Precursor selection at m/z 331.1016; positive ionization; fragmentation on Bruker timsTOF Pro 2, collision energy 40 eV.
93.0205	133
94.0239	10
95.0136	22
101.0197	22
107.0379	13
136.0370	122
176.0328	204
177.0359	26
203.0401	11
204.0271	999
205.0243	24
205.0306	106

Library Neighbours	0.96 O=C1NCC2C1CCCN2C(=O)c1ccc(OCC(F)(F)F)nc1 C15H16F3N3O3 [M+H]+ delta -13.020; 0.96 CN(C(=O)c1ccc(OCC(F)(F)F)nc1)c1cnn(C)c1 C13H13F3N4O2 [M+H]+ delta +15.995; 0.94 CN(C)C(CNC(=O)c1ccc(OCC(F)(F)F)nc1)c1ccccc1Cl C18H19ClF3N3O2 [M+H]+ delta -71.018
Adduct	[M+H]+
Formula	C13H13F3N4O3
Fragments	204.0271 C8H5F3NO2+, 176.0328 C7H5F3NO+
Groups	amide; pyridine; trifluoromethyl
Smiles	c1(C(C)NC(=O)c2ccc(OCC(F)(F)F)nc2)nc(C)no1
